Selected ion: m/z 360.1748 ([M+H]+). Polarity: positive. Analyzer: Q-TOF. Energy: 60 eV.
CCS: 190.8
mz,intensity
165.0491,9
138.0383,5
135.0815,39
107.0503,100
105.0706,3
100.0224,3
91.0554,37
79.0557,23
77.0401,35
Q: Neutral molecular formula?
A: C19H25N3O2S
Q: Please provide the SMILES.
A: CCOc1cccc(CN2CCC(NC(C)=O)(c3nc(C)cs3)C2)c1
